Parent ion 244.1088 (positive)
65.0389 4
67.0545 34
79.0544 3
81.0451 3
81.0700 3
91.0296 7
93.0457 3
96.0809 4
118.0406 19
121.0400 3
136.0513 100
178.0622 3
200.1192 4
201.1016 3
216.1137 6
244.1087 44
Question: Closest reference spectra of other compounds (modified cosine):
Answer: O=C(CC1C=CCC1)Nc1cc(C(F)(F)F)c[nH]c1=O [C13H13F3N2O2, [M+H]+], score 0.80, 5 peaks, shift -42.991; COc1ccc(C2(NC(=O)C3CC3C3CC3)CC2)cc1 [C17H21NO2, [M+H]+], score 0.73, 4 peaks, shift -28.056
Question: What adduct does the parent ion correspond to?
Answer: [M+H]+
Question: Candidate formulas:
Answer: C5H15ClFN7O (+1.9 ppm), C13H13N3O2 (+3.1 ppm), C11H18NO3P (-3.7 ppm), C12H18ClNO2 (-4.5 ppm), C9H19ClFNO3 (-9.2 ppm); 14 CHNOPSFCl formulas within 10 ppm
Question: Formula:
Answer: C13H13N3O2
Question: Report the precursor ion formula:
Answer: C13H14N3O2+
Question: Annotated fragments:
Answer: 136.0513 C6H6N3O+, 118.0406 C6H4N3+, 67.0545 C5H7+
Question: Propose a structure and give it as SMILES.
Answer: O=c1[nH]cccc1-c1noc(CC2C=CCC2)n1
Question: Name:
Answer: 3-{5-[(cyclopent-2-en-1-yl)methyl]-1,2,4-oxadiazol-3-yl}-1,2-dihydropyridin-2-one
Question: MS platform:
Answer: Bruker timsTOF Pro 2
Question: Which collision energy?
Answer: 20/40/60 eV combined
Question: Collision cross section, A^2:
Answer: 154.9
